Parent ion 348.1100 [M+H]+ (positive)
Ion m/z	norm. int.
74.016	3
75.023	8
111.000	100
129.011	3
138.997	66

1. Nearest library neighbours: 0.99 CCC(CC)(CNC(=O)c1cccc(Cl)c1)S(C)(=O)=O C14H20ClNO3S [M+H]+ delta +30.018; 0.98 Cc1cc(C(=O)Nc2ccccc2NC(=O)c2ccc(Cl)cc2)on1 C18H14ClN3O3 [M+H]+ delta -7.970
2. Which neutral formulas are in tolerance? C11H19F2NO9 (-0.2 ppm), C12H19Cl2N7O (-0.3 ppm), C17H18ClN3O3 (-2.7 ppm); 79 CHNOPSFCl formulas within 10 ppm
3. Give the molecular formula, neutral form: C17H18ClN3O3
4. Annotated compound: (2R,3S)-4-(4-chlorobenzoyl)-3-(3-cyclopropyl-1,2,4-oxadiazol-5-yl)-2-methylmorpholine
5. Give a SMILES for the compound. CC1OCCN(C(=O)c2ccc(Cl)cc2)C1c1nc(C2CC2)no1
6. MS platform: Bruker timsTOF Pro 2
7. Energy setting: 60 eV
8. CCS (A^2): 181.4
